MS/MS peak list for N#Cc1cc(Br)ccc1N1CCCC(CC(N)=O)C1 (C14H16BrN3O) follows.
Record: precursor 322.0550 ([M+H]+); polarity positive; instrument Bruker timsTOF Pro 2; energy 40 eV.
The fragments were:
+++ (above 30% of base peak): 198.1155 [C13H14N2+] 305.0275 [C14H14BrN2O+] 276.0265 [C13H13BrN2+] 277.0236 197.1074 [C13H13N2+] 263.0073 [C13H12BrO+] 208.9706 [C8H6BrN2+] 261.0036 [C12H10BrN2+] 287.0171 [C14H12BrN2+]
Collision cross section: 163.2
